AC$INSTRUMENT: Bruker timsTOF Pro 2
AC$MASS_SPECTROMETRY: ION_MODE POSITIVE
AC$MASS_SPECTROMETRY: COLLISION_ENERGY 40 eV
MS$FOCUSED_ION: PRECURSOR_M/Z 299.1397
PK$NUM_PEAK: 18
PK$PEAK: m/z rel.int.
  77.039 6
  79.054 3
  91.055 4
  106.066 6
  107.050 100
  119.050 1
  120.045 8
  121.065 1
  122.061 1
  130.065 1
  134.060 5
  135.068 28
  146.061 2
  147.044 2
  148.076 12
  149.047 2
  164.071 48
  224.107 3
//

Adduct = [M+H]+
Neutral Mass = 298.1317
Precursor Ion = C17H19N2O3+
Fragments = 164.071 C9H10NO2+; 148.076 C9H10NO+; 135.068 C8H9NO+; 134.060 C8H8NO+; 120.045 C7H6NO+; 107.050 C7H7O+; 106.066 C7H8N+; 77.039 C6H5+
Formula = C17H18N2O3
Groups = amide, aniline nitrogen, benzene ring
Smiles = NC(=O)COc1cccc(CN2CCOc3ccccc32)c1
